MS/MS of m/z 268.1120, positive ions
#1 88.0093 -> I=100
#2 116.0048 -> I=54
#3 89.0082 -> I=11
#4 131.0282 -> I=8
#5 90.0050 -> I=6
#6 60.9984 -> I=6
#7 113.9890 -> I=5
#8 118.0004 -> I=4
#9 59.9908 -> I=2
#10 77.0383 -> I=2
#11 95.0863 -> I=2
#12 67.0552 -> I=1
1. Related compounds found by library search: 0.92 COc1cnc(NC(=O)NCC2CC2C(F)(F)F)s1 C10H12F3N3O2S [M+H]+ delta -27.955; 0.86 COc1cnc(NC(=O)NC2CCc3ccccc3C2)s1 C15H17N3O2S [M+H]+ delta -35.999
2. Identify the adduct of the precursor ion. [M+H]+
3. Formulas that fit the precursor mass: C12H17N3O2S (+2.2 ppm), C10H19FNO4P (+4.3 ppm), C9H15F2N3O4 (+6.2 ppm), C8H17N3O7 (-7.2 ppm), C14H15F2NO2 (-8.8 ppm); 19 CHNOPSFCl formulas within 10 ppm
4. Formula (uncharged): C12H17N3O2S
5. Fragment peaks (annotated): 131.0282 C4H7N2OS+; 116.0048 C3H4N2OS+; 113.9890 C3H2N2OS+; 88.0093 C2H4N2S+
6. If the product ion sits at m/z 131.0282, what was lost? C8H11NO
7. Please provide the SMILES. COc1cnc(NC(=O)NCC2CC=CCC2)s1
8. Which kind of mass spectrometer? Bruker timsTOF Pro 2
9. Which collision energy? 60 eV
10. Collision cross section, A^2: 162.6
